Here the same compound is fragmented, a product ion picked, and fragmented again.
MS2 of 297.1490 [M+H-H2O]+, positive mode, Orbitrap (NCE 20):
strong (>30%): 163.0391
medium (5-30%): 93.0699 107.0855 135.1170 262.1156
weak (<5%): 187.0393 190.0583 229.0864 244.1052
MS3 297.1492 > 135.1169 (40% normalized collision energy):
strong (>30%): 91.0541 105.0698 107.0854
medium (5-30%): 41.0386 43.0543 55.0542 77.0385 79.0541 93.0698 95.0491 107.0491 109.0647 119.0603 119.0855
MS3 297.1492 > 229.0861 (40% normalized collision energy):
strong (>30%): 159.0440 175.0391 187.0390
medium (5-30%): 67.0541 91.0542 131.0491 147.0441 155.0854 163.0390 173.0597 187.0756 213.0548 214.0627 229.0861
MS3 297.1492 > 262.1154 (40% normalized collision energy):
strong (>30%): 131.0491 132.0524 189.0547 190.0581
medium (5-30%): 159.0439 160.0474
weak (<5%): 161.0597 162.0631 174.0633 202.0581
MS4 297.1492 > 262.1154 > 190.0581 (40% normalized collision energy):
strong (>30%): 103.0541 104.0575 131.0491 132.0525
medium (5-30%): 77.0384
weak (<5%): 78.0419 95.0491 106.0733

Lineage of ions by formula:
C19H21O3+ -(C9H6O3)-> C10H15+
C19H21O3+ -(C5H8)-> C14H13O3+
1. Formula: C19H22O4
2. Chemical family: Prenol lipids / Terpene lactones
3. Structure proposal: CC(C)=CC(O)CC(C)=CCOc1ccc2ccc(=O)oc2c1
4. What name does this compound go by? Anisocoumarin h
5. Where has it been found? Zanthoxylum schinifolium, Baccharis darwinii and others
